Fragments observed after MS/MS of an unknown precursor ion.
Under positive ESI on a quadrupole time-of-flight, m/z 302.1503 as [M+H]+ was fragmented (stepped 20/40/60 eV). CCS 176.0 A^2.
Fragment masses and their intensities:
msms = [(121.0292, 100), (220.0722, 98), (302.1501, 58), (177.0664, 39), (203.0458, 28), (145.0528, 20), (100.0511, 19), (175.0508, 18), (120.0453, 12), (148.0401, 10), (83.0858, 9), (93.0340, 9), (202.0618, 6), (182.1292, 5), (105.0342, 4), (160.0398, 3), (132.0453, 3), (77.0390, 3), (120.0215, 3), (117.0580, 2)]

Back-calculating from [M+H]+, 302.1503 - 1.0073 yields a neutral mass of 301.1430 Da.
10 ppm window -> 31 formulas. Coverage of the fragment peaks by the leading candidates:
C9H19N9OS -1.0 ppm, 74%
C16H19N3O3 +1.3 ppm, 100%
C11H20ClN7O +4.1 ppm, 99%
C10H20N7O2P +4.7 ppm, 93%
C9H16FN9O2 +6.4 ppm, 94%
Fragment-based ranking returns C16H19N3O3; error = +1.3 ppm, RDBE = 9.
Major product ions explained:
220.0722 C10H10N3O3+, loss of C6H10
203.0458 C10H7N2O3+, loss of C6H13N
202.0618 C10H8N3O2+, loss of C6H12O
182.1292 C9H16N3O+, loss of C7H4O2
177.0664 C9H9N2O2+, loss of C7H11NO
175.0508 C9H7N2O2+, loss of C7H13NO
100.0511 C3H6N3O+, loss of C13H14O2
93.0340 C6H5O+, loss of C10H15N3O2
83.0858 C6H11+, loss of C10H9N3O3
Verdict: c1ccc(O)c(-c2nc(CC(=O)NC3CCCCC3)no2)c1 (formula C16H19N3O3).
